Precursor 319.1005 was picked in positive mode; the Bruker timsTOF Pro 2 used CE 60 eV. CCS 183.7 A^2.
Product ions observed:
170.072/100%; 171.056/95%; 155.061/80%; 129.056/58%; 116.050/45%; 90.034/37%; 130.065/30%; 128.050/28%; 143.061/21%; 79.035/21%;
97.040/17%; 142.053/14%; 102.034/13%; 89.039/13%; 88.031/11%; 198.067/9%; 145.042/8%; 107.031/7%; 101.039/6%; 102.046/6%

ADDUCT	[M+H]+
FORMULA	C15H12F2N4O2
SMILES	FC(F)CCc1nc(-c2ccc(Oc3ncccn3)cc2)no1
